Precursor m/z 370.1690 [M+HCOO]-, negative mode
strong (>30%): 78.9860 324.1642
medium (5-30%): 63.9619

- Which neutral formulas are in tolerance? C17H27NO3S (-1.1 ppm), C18H20FN5 (+1.6 ppm), C11H28N5O2PS (+2.0 ppm), C13H27NO8 (-8.8 ppm), C16H30Cl2FN (-9.6 ppm); 27 CHNOPSFCl formulas within 10 ppm
- Identify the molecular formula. C17H27NO3S
- What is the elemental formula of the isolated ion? C18H28NO5S-
- Product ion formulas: 324.1642 C17H26NO3S-; 78.9860 CH3O2S-; 63.9619 O2S-
- Which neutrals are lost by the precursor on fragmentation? CH2O2 (formic acid from the adduct) to 324.1642
- What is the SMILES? C12CC3CC(CC(C3)C1C(=O)NCC1(CS(C)(=O)=O)CC1)C2
- Instrument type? Bruker timsTOF Pro 2
- CE: 40 eV
- CCS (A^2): 188.3
